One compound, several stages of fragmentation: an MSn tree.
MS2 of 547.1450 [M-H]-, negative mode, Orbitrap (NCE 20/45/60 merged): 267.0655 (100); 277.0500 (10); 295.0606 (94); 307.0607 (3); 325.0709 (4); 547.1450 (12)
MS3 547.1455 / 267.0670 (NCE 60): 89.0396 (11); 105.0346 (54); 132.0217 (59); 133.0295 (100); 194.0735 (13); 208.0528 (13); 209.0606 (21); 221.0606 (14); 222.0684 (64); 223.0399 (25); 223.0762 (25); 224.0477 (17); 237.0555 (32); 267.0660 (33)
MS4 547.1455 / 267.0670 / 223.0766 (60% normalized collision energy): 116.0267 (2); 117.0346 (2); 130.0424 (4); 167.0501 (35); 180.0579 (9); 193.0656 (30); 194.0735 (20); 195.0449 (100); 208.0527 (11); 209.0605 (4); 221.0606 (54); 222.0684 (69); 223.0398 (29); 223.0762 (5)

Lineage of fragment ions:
C26H27O13-, minus C10H16O9 gives C16H11O4-, minus CO2 gives C15H11O2-
formula: C26H28O13
np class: Shikimates and Phenylpropanoids; Isoflavonoids; Isoflavones
name: Puerarin 6''-O-xyloside
smiles: O=c1c(-c2ccc(O)cc2)coc2c(C3OC(COC4OCC(O)C(O)C4O)C(O)C(O)C3O)c(O)ccc12
main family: Fabaceae
